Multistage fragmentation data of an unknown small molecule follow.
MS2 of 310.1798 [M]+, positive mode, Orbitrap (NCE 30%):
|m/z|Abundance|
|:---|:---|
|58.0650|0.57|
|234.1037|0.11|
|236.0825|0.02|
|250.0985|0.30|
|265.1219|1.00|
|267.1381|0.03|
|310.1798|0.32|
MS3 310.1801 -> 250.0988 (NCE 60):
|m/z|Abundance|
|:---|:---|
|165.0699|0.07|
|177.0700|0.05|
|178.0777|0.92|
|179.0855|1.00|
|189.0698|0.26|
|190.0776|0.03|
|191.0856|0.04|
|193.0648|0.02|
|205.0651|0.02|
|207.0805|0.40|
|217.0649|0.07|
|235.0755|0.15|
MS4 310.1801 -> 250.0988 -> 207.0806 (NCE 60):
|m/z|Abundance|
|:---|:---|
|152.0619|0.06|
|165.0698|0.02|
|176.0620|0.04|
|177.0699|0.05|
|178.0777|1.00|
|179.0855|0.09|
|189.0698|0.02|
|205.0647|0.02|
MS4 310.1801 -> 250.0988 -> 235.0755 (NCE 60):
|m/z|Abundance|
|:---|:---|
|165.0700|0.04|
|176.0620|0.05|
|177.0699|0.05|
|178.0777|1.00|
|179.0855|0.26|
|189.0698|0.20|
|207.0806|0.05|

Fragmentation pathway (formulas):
C20H24NO2+ -(C3H10N)-> C17H14O2+ -(C2H3O)-> C15H11O+
C20H24NO2+ -(C3H10N)-> C17H14O2+ -(CH3)-> C16H11O2+
- Chemical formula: C20H24NO2+
- Identify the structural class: Aporphines
- Molecule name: N-Methylnuciferine
- Give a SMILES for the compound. COc1cc2c3c(c1OC)-c1ccccc1CC3[N+](C)(C)CC2
